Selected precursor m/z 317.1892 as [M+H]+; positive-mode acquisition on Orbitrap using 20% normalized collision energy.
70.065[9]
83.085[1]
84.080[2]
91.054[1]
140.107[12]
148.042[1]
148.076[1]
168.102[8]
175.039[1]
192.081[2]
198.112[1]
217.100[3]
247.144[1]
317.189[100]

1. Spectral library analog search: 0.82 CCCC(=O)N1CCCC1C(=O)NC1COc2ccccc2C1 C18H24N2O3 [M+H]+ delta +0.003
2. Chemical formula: C15H28N2O3S
3. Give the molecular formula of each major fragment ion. 217.100 C9H17N2O2S+, 140.107 C8H14NO+, 70.065 C4H8N+
4. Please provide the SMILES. O=S(=O)(C1CCCCC1)N1CCC(N2CCOCC2)CC1
5. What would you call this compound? 4-[1-(cyclohexanesulfonyl)piperidin-4-yl]morpholine
